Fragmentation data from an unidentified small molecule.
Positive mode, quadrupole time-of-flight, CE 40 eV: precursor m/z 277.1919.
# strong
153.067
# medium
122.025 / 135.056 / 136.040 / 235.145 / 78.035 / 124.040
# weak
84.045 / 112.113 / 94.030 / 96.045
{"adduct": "[M+H]+", "formula": "C16H24N2O2", "groups": "amide; pyridine", "smiles": "CC(C)Oc1ccc(C(=O)N(C)C(C)C2(C)CC2)cn1"}
